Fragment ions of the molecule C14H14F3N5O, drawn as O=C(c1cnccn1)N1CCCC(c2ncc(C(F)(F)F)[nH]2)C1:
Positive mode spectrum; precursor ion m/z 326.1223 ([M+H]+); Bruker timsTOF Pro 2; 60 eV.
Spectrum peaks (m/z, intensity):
5-30%: m/z 187.049 [C8H6F3N2+],181.078,163.067 [C9H8FN2+],161.071 [C9H9N2O+],149.032 [C5H4F3N2+],143.042 [C6H5F2N2+],133.077,132.068,92.050
30-100%: m/z 183.073,168.050,79.030 [C4H3N2+]
Collision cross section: 167.7
